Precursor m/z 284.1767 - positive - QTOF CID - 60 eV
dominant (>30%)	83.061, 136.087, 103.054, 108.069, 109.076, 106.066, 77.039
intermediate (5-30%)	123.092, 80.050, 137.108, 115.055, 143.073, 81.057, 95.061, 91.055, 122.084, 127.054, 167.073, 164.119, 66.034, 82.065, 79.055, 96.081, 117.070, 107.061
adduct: [M+H]+
neutral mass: 283.1685
precursor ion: C17H22N3O+
formula: C17H21N3O
rdbe: 9
smiles: Cc1cc(N2CC(C)OC(c3ccccc3)C2)nc(C)n1
